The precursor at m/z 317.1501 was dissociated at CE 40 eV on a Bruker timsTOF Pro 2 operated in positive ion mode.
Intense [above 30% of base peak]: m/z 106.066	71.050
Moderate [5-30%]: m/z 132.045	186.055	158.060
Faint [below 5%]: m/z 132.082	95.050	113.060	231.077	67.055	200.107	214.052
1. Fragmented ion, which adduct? [M+H]+
2. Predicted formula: C17H20N2O4
3. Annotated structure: c1cc(NC(=O)CC2CCCO2)ccc1CC1CC(=O)NC1=O
